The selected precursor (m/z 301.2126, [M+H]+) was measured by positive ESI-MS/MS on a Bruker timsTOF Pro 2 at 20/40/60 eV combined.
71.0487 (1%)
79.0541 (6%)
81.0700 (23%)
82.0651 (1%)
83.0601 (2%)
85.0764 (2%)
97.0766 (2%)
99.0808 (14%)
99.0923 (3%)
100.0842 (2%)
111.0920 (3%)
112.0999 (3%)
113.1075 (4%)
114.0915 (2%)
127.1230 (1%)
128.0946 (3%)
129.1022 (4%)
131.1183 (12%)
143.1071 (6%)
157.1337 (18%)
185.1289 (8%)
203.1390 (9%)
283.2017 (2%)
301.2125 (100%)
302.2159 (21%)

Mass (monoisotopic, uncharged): 300.2049
What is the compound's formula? C15H28N2O4
For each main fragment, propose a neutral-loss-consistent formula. 203.1390 C9H19N2O3+, 157.1337 C8H17N2O+, 131.1183 C6H15N2O+, 99.0808 C6H11O+, 81.0700 C6H9+
Precursor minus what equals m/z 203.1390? C6H10O
double_bond_equivalents: 3
Connectivity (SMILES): CC(OCC1CCCCO1)C(=O)N1CCNC(CCO)C1
